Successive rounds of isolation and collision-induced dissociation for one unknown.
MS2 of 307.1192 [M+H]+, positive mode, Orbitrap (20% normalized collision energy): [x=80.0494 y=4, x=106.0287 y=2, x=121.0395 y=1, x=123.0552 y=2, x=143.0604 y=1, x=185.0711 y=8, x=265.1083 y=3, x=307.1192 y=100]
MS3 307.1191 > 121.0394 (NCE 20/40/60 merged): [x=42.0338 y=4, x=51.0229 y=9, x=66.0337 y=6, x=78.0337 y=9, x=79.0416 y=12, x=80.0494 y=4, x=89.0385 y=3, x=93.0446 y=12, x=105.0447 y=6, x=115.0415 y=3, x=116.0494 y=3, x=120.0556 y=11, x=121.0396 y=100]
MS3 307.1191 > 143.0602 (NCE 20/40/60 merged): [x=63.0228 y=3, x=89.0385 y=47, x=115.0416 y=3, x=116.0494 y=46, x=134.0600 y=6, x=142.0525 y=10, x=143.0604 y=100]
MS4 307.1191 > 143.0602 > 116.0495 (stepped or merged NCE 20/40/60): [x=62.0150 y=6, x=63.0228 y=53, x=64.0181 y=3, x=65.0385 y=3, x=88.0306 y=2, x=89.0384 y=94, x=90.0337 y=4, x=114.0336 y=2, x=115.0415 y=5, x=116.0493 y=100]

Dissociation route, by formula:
C17H15N4O2+ -(C11H10N2O)-> C6H5N2O+
C17H15N4O2+ -(C8H8N2O2)-> C9H7N2+ -(CHN)-> C8H6N+
FORMULA	C17H14N4O2
SMILES	C(=O)(NN=Cc1c[nH]c2ccc(C(C)=O)cc12)c1ccncc1
